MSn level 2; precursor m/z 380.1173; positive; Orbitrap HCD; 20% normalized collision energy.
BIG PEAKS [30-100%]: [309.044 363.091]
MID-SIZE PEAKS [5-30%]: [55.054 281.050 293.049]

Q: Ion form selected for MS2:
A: [M+H]+
Q: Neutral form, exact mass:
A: 379.1103
Q: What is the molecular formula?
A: C19H17N5O2S
Q: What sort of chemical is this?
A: Organoheterocyclic compounds > Pyridines and derivatives > Phenylpyridines
Q: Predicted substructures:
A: amide; nitrile; thioether; benzene ring; pyridine
Q: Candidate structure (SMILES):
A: NC(=O)CSc1nc(N)c(C#N)c(-c2ccc(OCC3CC3)cc2)c1C#N
Q: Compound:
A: BAY 60-6583
